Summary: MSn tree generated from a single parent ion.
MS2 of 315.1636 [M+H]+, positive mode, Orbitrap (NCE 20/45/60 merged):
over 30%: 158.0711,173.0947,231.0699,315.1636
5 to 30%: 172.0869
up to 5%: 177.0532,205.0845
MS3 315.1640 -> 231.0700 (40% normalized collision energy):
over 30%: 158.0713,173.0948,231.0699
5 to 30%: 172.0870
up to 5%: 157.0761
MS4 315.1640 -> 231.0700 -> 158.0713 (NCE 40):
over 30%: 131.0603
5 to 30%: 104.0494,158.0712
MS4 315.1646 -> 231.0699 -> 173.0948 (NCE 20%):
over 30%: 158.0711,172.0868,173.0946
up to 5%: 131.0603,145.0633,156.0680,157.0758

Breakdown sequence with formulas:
C17H23N4S+ -(C6H12)-> C11H11N4S+
- Which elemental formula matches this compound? C17H22N4S
- Identify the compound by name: 8-ethyl-3-(hexylsulfanyl)-5H-[1,2,4]triazino[5,6-b]indole
- Annotated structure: CCCCCCSc1nnc2c(n1)[nH]c1ccc(CC)cc12
